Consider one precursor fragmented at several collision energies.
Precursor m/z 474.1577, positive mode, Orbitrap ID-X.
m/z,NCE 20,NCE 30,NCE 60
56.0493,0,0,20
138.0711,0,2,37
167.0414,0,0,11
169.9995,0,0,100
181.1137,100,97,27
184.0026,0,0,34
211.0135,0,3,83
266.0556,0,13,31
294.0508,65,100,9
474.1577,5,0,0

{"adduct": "[M+H]+", "formula": "C23H22F3N5OS", "smiles": "CCc1nc2sc(C(c3ccc(F)c(F)c3)N3CCN(c4ccc(F)cc4)CC3)c(O)n2n1"}
